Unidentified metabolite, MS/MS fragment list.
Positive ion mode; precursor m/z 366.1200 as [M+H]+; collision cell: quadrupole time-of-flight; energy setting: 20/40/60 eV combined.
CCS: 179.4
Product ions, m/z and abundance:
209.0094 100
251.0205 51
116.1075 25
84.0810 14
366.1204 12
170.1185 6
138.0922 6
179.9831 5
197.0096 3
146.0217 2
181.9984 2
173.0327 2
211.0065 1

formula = C15H19ClF3N3O2
smiles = COC1CCCN(C(=O)CCNc2ncc(C(F)(F)F)cc2Cl)C1
